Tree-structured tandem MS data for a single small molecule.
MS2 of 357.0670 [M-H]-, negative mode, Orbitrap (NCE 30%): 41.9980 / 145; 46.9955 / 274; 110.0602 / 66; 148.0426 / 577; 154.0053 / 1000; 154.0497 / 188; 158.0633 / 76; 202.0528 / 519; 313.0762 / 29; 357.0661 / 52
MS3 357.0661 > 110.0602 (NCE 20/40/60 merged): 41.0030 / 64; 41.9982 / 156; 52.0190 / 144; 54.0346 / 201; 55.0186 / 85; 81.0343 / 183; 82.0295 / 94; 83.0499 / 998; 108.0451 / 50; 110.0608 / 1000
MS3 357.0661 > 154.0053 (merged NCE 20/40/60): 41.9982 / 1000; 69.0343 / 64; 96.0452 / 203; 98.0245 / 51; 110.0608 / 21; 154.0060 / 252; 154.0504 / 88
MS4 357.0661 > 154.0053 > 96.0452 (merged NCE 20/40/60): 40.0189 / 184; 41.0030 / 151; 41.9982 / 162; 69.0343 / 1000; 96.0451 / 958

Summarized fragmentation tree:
C15H18ClN2O4S- -(C9H10ClNO3S)-> C6H8NO-
Q: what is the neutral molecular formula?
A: C15H19ClN2O4S
Q: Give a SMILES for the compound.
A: CSCCC(NC(=O)CCNC(=O)c1ccc(Cl)cc1)C(=O)O
